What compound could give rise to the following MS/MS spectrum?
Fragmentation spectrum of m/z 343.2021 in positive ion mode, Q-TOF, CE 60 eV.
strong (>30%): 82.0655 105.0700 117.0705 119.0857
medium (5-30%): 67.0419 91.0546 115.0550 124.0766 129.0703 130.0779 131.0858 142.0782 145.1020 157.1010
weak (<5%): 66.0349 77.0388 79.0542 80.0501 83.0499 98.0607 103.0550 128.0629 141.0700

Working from [M+H]+: M = 343.2021 - 1.0073 = 342.1948 Da.
Mass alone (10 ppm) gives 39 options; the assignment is C20H26N2O3, error +1.4 ppm, RDBE 9.
Peak-by-peak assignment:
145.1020 C11H13+, loss of C9H14N2O3
142.0782 C11H10+, loss of C9H17N2O3
131.0858 C10H11+, loss of C10H16N2O3
119.0857 C9H11+, loss of C11H16N2O3
117.0705 C9H9+, loss of C11H18N2O3
115.0550 C9H7+, loss of C11H20N2O3
105.0700 C8H9+, loss of C12H18N2O3
91.0546 C7H7+, loss of C13H20N2O3
82.0655 C5H8N+, loss of C15H19NO3
Rough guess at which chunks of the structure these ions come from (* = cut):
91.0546 *c1ccc(C)cc1
Conclusion: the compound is Cc1ccc(C2(C(=O)NC(C)c3c(C)noc3C)CCOCC2)cc1, formula C20H26N2O3.
